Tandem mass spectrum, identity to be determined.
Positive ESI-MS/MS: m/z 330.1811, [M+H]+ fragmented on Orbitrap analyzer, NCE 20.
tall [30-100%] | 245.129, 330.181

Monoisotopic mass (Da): 329.1739. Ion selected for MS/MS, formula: C18H24N3O3+. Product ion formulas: 245.129 C14H17N2O2+. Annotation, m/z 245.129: C14H17N2O2+. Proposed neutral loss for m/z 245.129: C4H7NO. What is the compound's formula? C18H23N3O3. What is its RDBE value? 9. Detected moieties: methoxy, urea, benzene ring, pyridine. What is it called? N-isopropyl-6,8-dimethoxy-4-methyl-1,3-dihydro-2H-pyrrolo[3,4-c]quinoline-2-carboxamide. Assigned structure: COc1cc(OC)c2nc(C)c3c(c2c1)CN(C(=O)NC(C)C)C3.
